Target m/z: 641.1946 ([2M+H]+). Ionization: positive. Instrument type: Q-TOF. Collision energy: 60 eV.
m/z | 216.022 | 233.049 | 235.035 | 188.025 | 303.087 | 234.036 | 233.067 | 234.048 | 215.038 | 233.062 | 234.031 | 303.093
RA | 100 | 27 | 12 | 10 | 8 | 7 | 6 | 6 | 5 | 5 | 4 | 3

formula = C16H17ClN2O3
fragments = 216.022 C12H7ClNO+; 215.038 C12H8ClN2+; 188.025 C11H7ClN+
smiles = CC(CO)(CO)NC(=O)c1cc(-c2ccccn2)ccc1Cl
